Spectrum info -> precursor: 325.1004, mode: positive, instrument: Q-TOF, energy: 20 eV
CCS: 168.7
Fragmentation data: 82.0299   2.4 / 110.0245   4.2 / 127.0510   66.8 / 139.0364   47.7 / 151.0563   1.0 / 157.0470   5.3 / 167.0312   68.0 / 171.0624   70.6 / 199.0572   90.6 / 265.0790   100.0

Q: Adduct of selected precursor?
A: [M+H]+
Q: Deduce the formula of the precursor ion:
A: C15H15F2N2O4+
Q: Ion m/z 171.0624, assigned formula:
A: C9H9F2O+
Q: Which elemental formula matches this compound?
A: C15H14F2N2O4
Q: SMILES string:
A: CC(NC(=O)c1cc(C)no1)(C(=O)OC)c1cc(F)ccc1F
